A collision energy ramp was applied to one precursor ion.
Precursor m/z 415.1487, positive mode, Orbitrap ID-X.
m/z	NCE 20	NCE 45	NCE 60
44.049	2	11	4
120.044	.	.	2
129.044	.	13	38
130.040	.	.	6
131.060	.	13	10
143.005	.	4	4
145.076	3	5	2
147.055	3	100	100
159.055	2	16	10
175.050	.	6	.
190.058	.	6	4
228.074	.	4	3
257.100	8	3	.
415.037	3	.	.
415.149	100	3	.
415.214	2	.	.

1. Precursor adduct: [M+H]+
2. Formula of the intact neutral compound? C20H17F3N6O
3. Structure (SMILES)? C(=O)(c1cnc2ccccc2n1)N1CC2CN(c3nccc(C(F)(F)F)n3)CC2C1
